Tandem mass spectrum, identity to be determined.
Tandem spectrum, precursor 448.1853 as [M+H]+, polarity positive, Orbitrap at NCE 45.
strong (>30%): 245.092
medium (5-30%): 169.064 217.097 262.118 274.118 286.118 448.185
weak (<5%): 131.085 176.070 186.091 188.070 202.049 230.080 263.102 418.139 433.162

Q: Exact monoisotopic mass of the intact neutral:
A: 447.1794
Q: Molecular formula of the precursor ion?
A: C25H26N3O5+
Q: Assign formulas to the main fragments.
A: 433.162 C24H23N3O5+; 286.118 C15H16N3O3+; 274.118 C14H16N3O3+; 262.118 C13H16N3O3+; 245.092 C13H13N2O3+; 217.097 C12H13N2O2+; 176.070 C10H10NO2+; 169.064 C12H9O+
Q: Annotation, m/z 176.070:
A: C10H10NO2+
Q: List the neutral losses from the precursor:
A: CH3 (a methyl radical) to 433.162
Q: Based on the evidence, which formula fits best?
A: C25H25N3O5
Q: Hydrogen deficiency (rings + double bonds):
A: 15
Q: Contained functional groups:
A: lactone, amide, methoxy, benzene ring, piperidine, pyrazole
Q: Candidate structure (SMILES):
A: COc1ccc(OC)c(-c2cc(C(=O)N3CCC4(CC3)OC(=O)c3ccccc34)n(C)n2)c1
